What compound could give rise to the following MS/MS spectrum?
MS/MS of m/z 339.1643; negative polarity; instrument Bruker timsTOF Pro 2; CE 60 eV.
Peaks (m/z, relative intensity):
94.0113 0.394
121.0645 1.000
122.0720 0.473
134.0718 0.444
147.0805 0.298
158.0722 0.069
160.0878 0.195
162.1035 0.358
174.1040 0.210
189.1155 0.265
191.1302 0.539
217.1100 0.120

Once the [M-H]- adduct is accounted for, M = 339.1643 + 1.0073 = 340.1716 Da.
Taking C16H22F2N4O2 from the 43 candidates at 10 ppm (+1.5 ppm error, RDBE 7).
Assign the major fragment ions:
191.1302 C10H15N4-, loss of C6H6F2O2
162.1035 C9H12N3-, loss of C7H9F2NO2
134.0718 C7H8N3-, loss of C9H13F2NO2
122.0720 C6H8N3-, loss of C10H13F2NO2
94.0113 C2H2F2NO-, loss of C14H19N3O
Annotation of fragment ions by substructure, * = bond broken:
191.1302 *N1CCCC(c2n[nH]c(C3CC3)n2)C1
122.0720 *C(*)c1n[nH]c(C2CC2)n1
The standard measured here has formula C16H22F2N4O2 and structure O=C(N1CCCC(c2n[nH]c(C3CC3)n2)C1)C(F)(F)C1(O)CCC1.
